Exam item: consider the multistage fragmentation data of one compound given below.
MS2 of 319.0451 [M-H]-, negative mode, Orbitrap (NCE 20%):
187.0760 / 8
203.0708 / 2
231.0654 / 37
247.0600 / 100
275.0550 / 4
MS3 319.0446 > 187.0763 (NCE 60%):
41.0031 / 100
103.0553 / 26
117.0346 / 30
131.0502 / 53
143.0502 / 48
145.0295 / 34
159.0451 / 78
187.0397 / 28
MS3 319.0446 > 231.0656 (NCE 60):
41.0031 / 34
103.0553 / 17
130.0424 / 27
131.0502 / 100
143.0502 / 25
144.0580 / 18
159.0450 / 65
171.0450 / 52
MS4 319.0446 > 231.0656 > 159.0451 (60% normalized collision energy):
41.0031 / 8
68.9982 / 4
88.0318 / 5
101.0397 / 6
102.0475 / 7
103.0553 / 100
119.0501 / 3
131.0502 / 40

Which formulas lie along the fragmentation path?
C15H11O8- -(C3O6)-> C12H11O2-
C15H11O8- -(C2O4)-> C13H11O4-
formula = C15H12O8
name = alternarian acid
smiles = c1(=O)oc(C(=O)O)cc(C)c1-c1cc(OC)cc(O)c1C(=O)O
